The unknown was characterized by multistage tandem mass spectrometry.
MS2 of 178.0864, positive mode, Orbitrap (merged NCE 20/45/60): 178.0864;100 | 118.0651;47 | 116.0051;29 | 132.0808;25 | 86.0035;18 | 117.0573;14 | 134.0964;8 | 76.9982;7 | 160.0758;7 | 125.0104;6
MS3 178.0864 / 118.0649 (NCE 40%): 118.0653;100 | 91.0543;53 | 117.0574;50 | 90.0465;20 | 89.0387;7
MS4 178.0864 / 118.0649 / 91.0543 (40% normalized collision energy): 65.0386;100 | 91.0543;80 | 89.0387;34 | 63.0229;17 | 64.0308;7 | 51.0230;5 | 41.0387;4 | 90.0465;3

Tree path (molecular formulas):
C10H12NO2+, minus C2H4O2 gives C8H8N+, minus CHN gives C7H7+
Selected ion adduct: [M+H]+. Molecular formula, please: C10H11NO2. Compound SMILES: Cc1ccncc1C1CC1C(=O)O.
